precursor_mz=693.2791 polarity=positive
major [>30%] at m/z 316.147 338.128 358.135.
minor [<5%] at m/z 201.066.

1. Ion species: [2M+Na]+
2. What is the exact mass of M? 335.1445
3. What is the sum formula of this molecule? C17H19F2N3O2
4. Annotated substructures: amide; benzene ring; piperidine; pyrazole
5. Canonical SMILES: Cc1ccc(-n2[nH]c(C(=O)N3CCCCC3C(F)F)cc2=O)cc1
6. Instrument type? Bruker timsTOF Pro 2
7. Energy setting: 60 eV
8. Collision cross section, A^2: 255.2
